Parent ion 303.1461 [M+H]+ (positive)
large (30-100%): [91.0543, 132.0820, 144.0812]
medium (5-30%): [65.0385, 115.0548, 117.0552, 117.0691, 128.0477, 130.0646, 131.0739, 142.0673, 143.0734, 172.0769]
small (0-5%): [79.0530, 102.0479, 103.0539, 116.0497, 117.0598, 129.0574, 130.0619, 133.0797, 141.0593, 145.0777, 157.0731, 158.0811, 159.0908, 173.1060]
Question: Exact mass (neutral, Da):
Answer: 302.1379
Question: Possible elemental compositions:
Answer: C7H20ClFN8O2 (+2.1 ppm), C15H18N4O3 (+3.1 ppm), C10H24F2N4S2 (-7.4 ppm), C10H16F2N8O (-8.9 ppm); 32 CHNOPSFCl formulas within 10 ppm
Question: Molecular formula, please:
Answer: C15H18N4O3
Question: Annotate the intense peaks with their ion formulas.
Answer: 91.0543 C7H7+
Question: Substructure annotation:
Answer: carboxylic acid; amide; benzene ring
Question: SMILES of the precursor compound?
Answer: Cc1cccc(-n2nnc(C(=O)NCC(C)C(=O)O)c2C)c1
Question: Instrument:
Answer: Bruker timsTOF Pro 2
Question: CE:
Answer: 60 eV
Question: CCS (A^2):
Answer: 174.1
